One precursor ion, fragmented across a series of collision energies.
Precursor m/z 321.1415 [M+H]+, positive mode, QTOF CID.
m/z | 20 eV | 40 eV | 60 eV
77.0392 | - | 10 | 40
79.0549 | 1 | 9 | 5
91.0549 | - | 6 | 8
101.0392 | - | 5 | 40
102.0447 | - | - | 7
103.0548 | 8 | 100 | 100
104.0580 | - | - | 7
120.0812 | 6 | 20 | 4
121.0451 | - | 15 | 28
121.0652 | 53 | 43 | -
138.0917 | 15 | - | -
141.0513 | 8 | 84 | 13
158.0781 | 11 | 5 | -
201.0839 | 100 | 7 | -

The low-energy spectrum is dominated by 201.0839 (C9H11F2N2O+), the high-energy spectrum by 103.0548 (C8H7+).
Q: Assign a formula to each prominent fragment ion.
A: 201.0839 C9H11F2N2O+; 158.0781 C8H10F2N+; 141.0513 C8H7F2+; 138.0917 C8H12NO+; 121.0652 C8H9O+; 121.0451 C8H6F+; 120.0812 C8H10N+; 103.0548 C8H7+
Q: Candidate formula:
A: C17H18F2N2O2
Q: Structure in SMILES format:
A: O=C(NCCc1cc(F)ccc1F)NC(CO)c1ccccc1
Q: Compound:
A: 3-[2-(2,5-difluorophenyl)ethyl]-1-(2-hydroxy-1-phenylethyl)urea
